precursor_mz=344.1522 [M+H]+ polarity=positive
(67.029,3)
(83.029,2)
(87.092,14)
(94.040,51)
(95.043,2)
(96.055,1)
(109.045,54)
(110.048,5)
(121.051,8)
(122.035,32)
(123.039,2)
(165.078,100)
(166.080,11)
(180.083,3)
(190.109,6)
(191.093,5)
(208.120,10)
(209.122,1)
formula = C17H18FN5O2
smiles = Nc1nccnc1C(=O)N1CCN(C(=O)Cc2ccc(F)cc2)CC1
instrument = Bruker timsTOF Pro 2
collision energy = 40 eV
ccs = 169.1
